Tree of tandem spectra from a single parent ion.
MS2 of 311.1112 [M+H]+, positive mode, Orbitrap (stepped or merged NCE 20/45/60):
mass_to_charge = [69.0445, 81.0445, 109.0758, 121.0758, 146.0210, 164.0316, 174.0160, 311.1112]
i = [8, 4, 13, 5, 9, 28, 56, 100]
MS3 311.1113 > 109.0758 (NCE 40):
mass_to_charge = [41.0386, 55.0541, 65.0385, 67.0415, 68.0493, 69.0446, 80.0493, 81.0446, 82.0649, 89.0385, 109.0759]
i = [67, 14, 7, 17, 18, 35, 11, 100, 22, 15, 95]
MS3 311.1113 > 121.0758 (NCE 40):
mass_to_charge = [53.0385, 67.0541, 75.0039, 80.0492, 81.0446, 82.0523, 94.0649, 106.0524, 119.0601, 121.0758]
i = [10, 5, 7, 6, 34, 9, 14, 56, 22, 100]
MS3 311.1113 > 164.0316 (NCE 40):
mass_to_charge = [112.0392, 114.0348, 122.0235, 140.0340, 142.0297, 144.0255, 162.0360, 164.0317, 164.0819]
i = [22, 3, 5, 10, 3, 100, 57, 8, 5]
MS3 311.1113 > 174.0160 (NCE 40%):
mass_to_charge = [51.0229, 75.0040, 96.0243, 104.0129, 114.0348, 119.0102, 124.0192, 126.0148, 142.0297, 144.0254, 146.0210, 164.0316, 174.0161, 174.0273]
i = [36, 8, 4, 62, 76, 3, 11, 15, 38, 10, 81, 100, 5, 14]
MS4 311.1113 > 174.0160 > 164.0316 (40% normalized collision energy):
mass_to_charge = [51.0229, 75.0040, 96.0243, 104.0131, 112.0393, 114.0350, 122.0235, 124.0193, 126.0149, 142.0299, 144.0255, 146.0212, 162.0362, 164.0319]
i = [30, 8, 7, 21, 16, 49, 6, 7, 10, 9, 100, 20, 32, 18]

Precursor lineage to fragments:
C14H14F3N4O+ -(C8H5F3N2O)-> C6H9N2+
C14H14F3N4O+ -(C7H5F3N2O)-> C7H9N2+
C14H14F3N4O+ -(C7H11N3)-> C7H3F3NO+
State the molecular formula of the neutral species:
C14H13F3N4O
Can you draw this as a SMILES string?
O=C(c1ccc(C(F)(F)F)nc1)N1CC(Cn2ccnc2)C1
Proposed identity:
5-{3-[(1H-imidazol-1-yl)methyl]azetidine-1-carbonyl}-2-(trifluoromethyl)pyridine
